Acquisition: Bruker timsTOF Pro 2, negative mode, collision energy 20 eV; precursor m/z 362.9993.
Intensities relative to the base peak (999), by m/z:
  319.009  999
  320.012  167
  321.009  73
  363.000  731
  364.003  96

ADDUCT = [M-H]-
FORMULA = C15H13BrN2O4
SMILES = c12ccc(Br)cc1c(=O)cc(C(=O)N1CCCC1C(=O)O)[nH]2
